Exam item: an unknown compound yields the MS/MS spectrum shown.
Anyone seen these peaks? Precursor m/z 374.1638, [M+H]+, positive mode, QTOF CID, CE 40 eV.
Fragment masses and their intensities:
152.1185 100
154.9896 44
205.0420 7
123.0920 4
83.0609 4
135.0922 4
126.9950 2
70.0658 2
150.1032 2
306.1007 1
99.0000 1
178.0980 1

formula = C20H24ClN3O2
smiles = O=C(c1cc(Cl)ccc1OC1CCCC1)N1CCCC(c2ccn[nH]2)C1
